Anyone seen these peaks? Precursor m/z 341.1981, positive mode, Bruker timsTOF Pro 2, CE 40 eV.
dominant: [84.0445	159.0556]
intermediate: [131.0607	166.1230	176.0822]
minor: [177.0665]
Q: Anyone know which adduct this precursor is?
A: [M+H]+
Q: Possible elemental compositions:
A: C19H24N4O2 (+2.6 ppm), C15H32O6S (-3.3 ppm), C9H22F2N10O2 (+3.8 ppm), C14H30FN2O4P (-5.6 ppm), C16H34ClO3P (-7.6 ppm); 37 CHNOPSFCl formulas within 10 ppm
Q: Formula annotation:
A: C19H24N4O2
Q: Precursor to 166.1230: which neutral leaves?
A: C9H9N3O
Q: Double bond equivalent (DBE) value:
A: 10
Q: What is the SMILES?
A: Cc1cccc2nc(C(=O)NC3CC(=O)N(C4CCCCC4)C3)cn12
